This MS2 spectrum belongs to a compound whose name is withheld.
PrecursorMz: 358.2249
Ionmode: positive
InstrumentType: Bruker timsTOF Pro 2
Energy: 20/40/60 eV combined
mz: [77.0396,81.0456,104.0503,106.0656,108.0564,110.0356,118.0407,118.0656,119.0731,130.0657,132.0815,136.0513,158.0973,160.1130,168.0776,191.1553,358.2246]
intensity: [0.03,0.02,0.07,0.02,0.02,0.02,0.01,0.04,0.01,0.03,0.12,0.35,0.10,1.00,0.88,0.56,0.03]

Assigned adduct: [M+H]+. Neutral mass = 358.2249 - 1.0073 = 357.2176 Da.
There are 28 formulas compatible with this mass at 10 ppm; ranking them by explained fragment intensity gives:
C19H27N5O2 +3.2 ppm, 98%
C17H32N3O3P -1.4 ppm, 95%
C16H28FN5O3 0.0 ppm, 94%
C16H31N5O2S -6.2 ppm, 94%
C14H28ClN9 +5.6 ppm, 67%
Looks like C19H27N5O2 is the answer: fragments fit, +3.2 ppm, RDBE 9.
Fragment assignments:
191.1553 C12H19N2+, loss of C7H9N3O2
168.0776 C7H10N3O2+, loss of C12H18N2
160.1130 C11H14N+, loss of C8H14N4O2
136.0513 C6H6N3O+, loss of C13H22N2O
132.0815 C9H10N+, loss of C10H18N4O2
Substructures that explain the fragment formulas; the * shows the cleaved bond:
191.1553 *N(C)C1CCCN(c2ccccc2)C1
168.0776 *C(=O)Nc1ccn(CCOC)n1
160.1130 *C1CCCN(c2ccccc2)C1
136.0513 *CCn1ccc(NC(*)=O)n1
The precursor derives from 3-[1-(2-methoxyethyl)-1H-pyrazol-3-yl]-1-methyl-1-(1-phenylpiperidin-3-yl)urea (C19H27N5O2), SMILES COCCn1ccc(NC(=O)N(C)C2CCCN(c3ccccc3)C2)n1.
WARNING: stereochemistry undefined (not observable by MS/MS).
